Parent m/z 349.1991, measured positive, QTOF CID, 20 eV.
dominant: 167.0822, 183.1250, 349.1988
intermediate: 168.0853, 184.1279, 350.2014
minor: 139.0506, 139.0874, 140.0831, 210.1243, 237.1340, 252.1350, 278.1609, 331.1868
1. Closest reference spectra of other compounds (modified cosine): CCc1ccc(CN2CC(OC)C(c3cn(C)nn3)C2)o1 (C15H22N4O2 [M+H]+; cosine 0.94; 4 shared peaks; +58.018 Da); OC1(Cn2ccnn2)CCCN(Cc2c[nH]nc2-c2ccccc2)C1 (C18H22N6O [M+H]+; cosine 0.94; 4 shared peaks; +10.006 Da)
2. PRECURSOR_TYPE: [M+H]+
3. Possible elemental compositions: C14H29N4O4P (-2.4 ppm), C16H24N6O3 (+2.4 ppm), C15H29ClN4O3 (-2.9 ppm); 37 CHNOPSFCl formulas within 10 ppm
4. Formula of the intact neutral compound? C16H24N6O3
5. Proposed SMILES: CCc1n[nH]c(C2CN(C(=O)CCCc3nc(CC)no3)CCO2)n1
